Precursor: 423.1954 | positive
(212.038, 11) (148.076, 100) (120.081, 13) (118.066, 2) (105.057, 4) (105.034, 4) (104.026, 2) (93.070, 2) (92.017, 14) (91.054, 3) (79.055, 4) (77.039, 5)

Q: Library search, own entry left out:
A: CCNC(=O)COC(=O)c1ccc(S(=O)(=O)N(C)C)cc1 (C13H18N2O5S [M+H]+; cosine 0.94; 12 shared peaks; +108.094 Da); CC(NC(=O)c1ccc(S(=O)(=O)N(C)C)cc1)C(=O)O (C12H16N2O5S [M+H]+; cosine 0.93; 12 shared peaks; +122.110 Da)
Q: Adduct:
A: [M+H]+
Q: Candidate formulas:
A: C21H30N2O5S (+1.4 ppm), C26H27FO4 (-2.9 ppm), C20H33Cl2FN2O2 (-5.2 ppm), C14H31FN2O11 (-7.3 ppm); 146 CHNOPSFCl formulas within 10 ppm
Q: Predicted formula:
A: C21H30N2O5S
Q: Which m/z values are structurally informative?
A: 105.034 = benzoyl; 77.039 = phenyl
Q: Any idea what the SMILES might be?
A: CN(C)S(=O)(=O)c1ccc(C(=O)OCC(=O)N2CC3(C)CC2CC(C)(C)C3)cc1
Q: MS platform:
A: Bruker timsTOF Pro 2
Q: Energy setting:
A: 60 eV
Q: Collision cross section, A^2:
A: 209.8
